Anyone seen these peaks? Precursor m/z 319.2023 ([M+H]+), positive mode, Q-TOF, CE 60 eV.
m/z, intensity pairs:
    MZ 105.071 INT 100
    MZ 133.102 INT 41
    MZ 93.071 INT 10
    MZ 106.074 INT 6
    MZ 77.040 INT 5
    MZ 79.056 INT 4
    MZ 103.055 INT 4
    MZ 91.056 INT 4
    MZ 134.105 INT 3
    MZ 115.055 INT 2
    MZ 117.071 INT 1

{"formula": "C18H26N2O3", "smiles": "Cc1ccc(C(C)(C)C(=O)NCC2(C(N)=O)CCOCC2)cc1"}
